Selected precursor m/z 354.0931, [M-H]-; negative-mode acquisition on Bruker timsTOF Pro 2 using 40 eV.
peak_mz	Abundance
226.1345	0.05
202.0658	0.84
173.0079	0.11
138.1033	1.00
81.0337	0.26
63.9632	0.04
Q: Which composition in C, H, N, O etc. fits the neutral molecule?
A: C15H18FN3O4S
Q: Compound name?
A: 3-[(1-tert-butyl-1H-pyrazol-4-yl)sulfamoyl]-5-fluoro-4-methylbenzoic acid
Q: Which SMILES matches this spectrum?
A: Cc1c(F)cc(C(=O)O)cc1S(=O)(=O)Nc1cnn(C(C)(C)C)c1
